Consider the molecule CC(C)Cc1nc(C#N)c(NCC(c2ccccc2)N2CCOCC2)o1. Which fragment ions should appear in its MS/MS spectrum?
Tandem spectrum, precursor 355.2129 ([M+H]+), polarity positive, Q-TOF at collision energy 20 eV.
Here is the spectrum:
88.0761 (32, C4H10NO+), 130.0656 (4, C9H8N+), 142.0661 (7, C10H8N+), 149.0717 (3, C8H9N2O+), 157.0772 (8, C10H9N2+), 185.0716 (49), 190.1230 (3, C12H16NO+), 233.1294 (9, C13H17N2O2+), 268.1454 (46, C16H18N3O+), 355.2134 (100, C20H27N4O2+)
Ion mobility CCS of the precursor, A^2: 191.0
